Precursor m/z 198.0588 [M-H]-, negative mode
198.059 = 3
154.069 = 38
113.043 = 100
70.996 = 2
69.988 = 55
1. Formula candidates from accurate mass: C6H11F2NO4 (+2.3 ppm), C9H13NO2S (-3.1 ppm), C7H7F2N5 (-4.4 ppm); 4 CHNOPSFCl formulas within 5 ppm
2. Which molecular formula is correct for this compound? C9H13NO2S
3. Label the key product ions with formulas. 154.069 C8H12NS-
4. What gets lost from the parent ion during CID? CO2 (carbon dioxide) to 154.069
5. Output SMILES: Cc1nc(CC(C)C)c(C(=O)O)s1
6. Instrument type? Orbitrap ID-X, MSn scans merged into one pseudo-MS2
7. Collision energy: NCE 15/20/40/60 merged
